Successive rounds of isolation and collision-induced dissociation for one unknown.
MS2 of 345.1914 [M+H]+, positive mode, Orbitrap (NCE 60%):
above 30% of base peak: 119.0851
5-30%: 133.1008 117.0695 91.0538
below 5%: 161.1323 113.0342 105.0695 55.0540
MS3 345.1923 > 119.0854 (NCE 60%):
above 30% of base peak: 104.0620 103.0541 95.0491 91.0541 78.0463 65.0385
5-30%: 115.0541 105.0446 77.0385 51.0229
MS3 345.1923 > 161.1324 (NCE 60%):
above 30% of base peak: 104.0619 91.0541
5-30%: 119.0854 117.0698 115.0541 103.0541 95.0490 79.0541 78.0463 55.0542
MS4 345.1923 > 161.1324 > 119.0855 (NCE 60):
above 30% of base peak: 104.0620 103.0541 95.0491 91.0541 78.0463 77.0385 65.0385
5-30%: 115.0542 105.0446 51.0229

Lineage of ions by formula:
C18H25N4O3+ -(C9H14N4O3)-> C9H11+
C18H25N4O3+ -(C6H8N4O3)-> C12H17+ -(C3H6)-> C9H11+
{"formula": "C18H24N4O3", "smiles": "CCc1ccc(C(NC(=O)N2CC3(C2)NC(=O)NC3=O)C(C)C)cc1"}
